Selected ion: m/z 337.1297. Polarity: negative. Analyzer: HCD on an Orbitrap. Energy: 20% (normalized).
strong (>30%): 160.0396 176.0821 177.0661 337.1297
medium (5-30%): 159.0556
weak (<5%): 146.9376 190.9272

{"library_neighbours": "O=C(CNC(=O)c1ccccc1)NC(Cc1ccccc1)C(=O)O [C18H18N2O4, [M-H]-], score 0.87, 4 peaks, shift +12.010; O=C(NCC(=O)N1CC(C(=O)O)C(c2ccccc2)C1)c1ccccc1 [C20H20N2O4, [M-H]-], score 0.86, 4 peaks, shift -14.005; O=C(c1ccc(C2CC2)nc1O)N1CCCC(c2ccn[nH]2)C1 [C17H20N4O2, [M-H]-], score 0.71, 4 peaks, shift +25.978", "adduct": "[M-H]-", "formula": "C18H18N4O3", "fragments": "177.0661 C9H9N2O2-, 176.0821 C9H10N3O-, 160.0396 C9H6NO2-, 159.0556 C9H7N2O-", "rdbe": "12", "smiles": "CC(=O)Nc1ccc(C=NNC(=O)CNC(=O)c2ccccc2)cc1"}
